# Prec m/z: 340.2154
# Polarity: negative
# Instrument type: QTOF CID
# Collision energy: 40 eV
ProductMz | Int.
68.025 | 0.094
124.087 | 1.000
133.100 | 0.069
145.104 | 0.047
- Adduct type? [M-H]-
- Monoisotopic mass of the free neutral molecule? 341.2216
- Based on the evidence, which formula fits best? C19H27N5O
- What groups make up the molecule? urea, benzene ring, piperidine
- Annotation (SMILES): Cc1cc(C)c(CCNC(=O)N2CCC(n3cncn3)CC2)c(C)c1
- What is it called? 4-(1H-1,2,4-triazol-1-yl)-N-[2-(2,4,6-trimethylphenyl)ethyl]piperidine-1-carboxamide
